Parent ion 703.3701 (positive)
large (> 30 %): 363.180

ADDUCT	[2M+Na]+
FORMULA	C19H24N4O2
INSTRUMENT	Bruker timsTOF Pro 2
COLLISION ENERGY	40 eV
CCS	271.0
